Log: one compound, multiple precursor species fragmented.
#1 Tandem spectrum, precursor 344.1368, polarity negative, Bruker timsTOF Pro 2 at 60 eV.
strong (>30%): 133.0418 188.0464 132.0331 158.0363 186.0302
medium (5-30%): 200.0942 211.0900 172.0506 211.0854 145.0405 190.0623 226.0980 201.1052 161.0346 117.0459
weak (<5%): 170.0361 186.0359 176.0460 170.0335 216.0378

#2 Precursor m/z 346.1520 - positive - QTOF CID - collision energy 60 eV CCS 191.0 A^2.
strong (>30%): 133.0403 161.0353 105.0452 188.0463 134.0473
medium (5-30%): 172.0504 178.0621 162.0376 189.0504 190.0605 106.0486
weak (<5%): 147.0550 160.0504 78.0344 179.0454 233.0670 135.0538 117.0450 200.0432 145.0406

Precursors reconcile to 345.1441 from 344.1368 as [M-H]-; 345.1447 from 346.1520 as [M+H]+.
Formula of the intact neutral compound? C16H19N5O4
Fragment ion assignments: from the [M+H]+ precursor, 188.0463 C9H6N3O2+; 172.0504 C9H6N3O+; 161.0353 C8H5N2O2+; 133.0403 C7H5N2O+; 105.0452 C6H5N2+
Any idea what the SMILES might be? NC(=O)C(NC(=O)c1ccc2c(c1)[nH]c(=O)n2C1CCCC1)C(N)=O
